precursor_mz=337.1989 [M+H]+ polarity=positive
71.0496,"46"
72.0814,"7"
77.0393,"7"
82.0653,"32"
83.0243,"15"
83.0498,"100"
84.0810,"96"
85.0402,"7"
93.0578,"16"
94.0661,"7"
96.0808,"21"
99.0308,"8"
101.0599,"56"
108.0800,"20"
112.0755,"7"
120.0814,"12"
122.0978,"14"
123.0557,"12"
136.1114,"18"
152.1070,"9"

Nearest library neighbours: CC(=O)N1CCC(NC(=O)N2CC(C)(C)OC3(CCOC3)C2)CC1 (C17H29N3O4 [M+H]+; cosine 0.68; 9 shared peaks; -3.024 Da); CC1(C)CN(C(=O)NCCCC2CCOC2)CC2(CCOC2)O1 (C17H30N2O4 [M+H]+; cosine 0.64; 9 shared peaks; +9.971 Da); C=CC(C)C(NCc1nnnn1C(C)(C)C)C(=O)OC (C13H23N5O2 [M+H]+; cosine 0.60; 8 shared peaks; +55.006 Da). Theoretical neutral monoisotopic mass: 336.1910. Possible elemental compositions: C15H24N6O3 (+1.9 ppm), C14H29ClN4O3 (-3.6 ppm), C17H30F2O2S (-5.5 ppm), C13H21FN10 (-5.5 ppm), C12H28N6O3S (-8.1 ppm); 29 CHNOPSFCl formulas within 10 ppm. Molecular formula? C15H24N6O3. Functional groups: urea, morpholine. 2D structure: CC1(C)CN(C(=O)NCc2nnnn2C2CC2)CC2(CCOC2)O1. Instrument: Bruker timsTOF Pro 2. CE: 60 eV. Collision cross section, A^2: 179.8.
